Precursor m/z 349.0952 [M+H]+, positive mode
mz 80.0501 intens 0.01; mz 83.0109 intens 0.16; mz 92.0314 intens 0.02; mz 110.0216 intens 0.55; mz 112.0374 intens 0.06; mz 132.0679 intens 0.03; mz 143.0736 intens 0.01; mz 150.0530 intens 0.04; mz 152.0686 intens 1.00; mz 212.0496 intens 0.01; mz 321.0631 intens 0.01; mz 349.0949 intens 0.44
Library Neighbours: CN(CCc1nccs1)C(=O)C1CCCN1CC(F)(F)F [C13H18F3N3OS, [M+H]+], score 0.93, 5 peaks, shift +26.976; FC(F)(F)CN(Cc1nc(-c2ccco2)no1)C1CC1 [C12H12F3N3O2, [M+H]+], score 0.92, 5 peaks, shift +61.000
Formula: C13H15F3N4O2S
Fragments: 152.0686 C6H9F3N+; 150.0530 C6H7F3N+; 112.0374 C3H5F3N+; 110.0216 C3H3F3N+; 83.0109 C2H2F3+
Rdbe: 7
Smiles: C(N1CCC(Nc2ccc(S(N)(=O)=O)cc2C#N)C1)C(F)(F)F
Instrument: Bruker timsTOF Pro 2
Collision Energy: 20/40/60 eV combined
Ccs: 176.4
